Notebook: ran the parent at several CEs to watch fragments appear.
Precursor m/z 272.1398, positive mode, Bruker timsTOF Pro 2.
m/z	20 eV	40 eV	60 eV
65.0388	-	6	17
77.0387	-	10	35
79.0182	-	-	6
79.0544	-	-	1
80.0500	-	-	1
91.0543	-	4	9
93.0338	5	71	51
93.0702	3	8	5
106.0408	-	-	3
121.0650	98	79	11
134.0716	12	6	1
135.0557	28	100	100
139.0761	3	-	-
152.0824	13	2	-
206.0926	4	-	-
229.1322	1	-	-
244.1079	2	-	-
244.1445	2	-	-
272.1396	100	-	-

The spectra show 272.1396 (C15H18N3O2+) as the strongest signal at low energy, with 135.0557 (C7H7N2O+) taking its place at high energy.
{"adduct": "[M+H-H2O]+", "fragments": "152.0824 C7H10N3O+; 135.0557 C7H7N2O+; 134.0716 C7H8N3+; 121.0650 C8H9O+; 93.0338 C6H5O+; 77.0387 C6H5+; 65.0388 C5H5+", "formula": "C15H19N3O3", "smiles": "O=C(NC1C2CCC(C2)C1C(=O)O)c1cc2n(n1)CCC2"}
